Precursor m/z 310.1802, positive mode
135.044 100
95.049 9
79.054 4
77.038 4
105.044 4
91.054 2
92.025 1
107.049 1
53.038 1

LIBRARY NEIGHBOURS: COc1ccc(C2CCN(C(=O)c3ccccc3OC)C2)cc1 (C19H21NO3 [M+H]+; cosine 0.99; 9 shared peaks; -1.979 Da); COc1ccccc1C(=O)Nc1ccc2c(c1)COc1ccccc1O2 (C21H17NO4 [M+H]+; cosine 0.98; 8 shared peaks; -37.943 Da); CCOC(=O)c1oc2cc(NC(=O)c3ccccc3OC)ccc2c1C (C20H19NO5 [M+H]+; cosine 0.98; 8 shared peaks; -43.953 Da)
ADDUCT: [M+H]+
CANDIDATE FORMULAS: C20H23NO2 (+0.1 ppm), C11H25FN5O2P (-0.2 ppm), C13H23N7S (-2.1 ppm), C15H26F3NS (-2.9 ppm); 11 CHNOPSFCl formulas within 5 ppm
FORMULA: C20H23NO2
FRAGMENTS: 135.044 C8H7O2+; 95.049 C6H7O+; 79.054 C6H7+
DIAGNOSTIC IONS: 135.044 = methylenedioxybenzyl or methoxybenzoyl, 91.054 = benzyl/tropylium, 77.038 = phenyl
SMILES: COc1ccccc1C(=O)N1CCC(Cc2ccccc2)CC1
INSTRUMENT: Orbitrap ID-X
COLLISION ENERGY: NCE 60
